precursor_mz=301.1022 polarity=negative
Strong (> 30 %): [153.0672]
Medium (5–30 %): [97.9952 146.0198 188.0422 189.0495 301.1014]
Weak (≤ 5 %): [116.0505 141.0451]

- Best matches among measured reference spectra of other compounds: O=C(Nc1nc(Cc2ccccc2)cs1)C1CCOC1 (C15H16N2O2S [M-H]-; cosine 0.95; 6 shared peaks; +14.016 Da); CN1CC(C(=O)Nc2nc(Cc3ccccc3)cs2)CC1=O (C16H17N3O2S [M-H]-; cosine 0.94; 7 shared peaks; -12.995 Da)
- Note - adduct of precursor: [M-H]-
- Identify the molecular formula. C16H18N2O2S
- What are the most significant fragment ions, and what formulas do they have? 189.0495 C10H9N2S-, 188.0422 C10H8N2S-, 97.9952 C3H2N2S-
- Candidate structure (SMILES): O=C(Nc1nc(Cc2ccccc2)cs1)C1CCOCC1
- Which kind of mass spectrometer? Bruker timsTOF Pro 2
- Collision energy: 40 eV
- Collision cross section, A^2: 179.4
